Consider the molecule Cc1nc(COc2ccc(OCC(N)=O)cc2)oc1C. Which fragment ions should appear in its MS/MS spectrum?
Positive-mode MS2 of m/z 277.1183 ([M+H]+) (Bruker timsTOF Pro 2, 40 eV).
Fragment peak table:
ProductMz	int	Ion
68.050	60	C4H6N+
69.034	94
82.066	30	C5H8N+
107.050	23	C7H7O+
110.061	1000	C6H8NO+
111.068	656	C6H9NO+
176.072	26	C10H10NO2+
CCS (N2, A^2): 157.8
